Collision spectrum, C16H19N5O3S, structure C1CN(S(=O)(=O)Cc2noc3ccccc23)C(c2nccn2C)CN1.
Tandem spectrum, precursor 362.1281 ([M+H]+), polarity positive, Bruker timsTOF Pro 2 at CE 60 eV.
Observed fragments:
77.0397 = 190
83.0611 = 854
84.0687 = 375
95.0609 = 799
96.0673 = 531
97.0765 = 1000
107.0609 = 304
109.0765 = 835
110.0767 = 532
122.0721 = 286
132.0452 = 227
136.0875 = 613
